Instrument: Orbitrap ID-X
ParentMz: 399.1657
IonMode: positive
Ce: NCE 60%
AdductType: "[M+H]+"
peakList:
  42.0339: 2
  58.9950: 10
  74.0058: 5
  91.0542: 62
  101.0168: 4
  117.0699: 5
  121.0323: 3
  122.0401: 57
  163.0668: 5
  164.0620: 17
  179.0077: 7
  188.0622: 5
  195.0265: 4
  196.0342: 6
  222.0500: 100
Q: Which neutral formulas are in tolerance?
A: C21H23FN4OS (+1.9 ppm), C19H28FN2O2PS (-2.2 ppm), C11H21F3N10OS (+2.9 ppm); 61 CHNOPSFCl formulas within 5 ppm
Q: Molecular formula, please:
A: C21H23FN4OS
Q: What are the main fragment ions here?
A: 222.0500 C10H9FN3S+, 196.0342 C8H7FN3S+, 179.0077 C8H4FN2S+, 164.0620 C8H7FN3+, 117.0699 C9H9+, 91.0542 C7H7+, 74.0058 C2H4NS+, 58.9950 C2H3S+
Q: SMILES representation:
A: CC(CCc1ccccc1)NC(=O)C(C)Sc1n[nH]c(-c2ccccc2F)n1
